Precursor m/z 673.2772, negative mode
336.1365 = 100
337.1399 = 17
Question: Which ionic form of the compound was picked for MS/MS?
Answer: [2M-H]-
Question: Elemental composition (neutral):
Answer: C19H19N3O3
Question: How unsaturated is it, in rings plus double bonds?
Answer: 12
Question: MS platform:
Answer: Bruker timsTOF Pro 2
Question: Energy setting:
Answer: 40 eV
Question: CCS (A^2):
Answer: 268.2
